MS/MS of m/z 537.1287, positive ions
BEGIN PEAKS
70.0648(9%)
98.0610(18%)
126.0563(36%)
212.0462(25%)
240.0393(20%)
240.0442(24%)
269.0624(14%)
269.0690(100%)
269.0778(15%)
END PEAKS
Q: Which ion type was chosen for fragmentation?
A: [2M+H]+
Q: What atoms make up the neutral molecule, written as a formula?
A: C12H13ClN2O3
Q: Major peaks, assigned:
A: 269.0690 C12H14ClN2O3+, 126.0563 C6H8NO2+, 98.0610 C5H8NO+, 70.0648 C4H8N+
Q: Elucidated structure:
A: O=C1CCC(C(=O)Nc2cc(Cl)ccc2O)CN1
Q: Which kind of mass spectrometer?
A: Bruker timsTOF Pro 2
Q: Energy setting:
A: stepped 20/40/60 eV
Q: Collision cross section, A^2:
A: 206.1
